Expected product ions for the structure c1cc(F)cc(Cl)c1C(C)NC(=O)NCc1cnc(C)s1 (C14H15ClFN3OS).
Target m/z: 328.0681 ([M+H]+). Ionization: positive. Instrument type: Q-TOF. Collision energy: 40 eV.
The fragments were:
MZ	INTENSITY
88.022	0.06
100.022	0.08
112.022	0.15
113.030	0.11
121.045	0.02
155.028	1.00
Collision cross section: 173.9
